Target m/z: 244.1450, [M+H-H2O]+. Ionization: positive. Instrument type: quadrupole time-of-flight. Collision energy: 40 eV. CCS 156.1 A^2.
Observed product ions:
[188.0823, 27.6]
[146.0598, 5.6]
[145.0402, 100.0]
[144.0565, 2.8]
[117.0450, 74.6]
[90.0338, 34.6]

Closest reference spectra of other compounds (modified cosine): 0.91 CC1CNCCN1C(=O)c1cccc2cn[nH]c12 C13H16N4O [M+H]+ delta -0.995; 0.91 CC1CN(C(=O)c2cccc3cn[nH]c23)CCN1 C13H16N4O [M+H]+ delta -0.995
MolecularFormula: C14H19N3O2
What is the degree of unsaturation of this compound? 7
Compound: {[4-(1,3-benzoxazol-2-yl)morpholin-2-yl]methyl}dimethylamine
Can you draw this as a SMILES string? CN(C)CC1CN(c2nc3ccccc3o2)CCO1
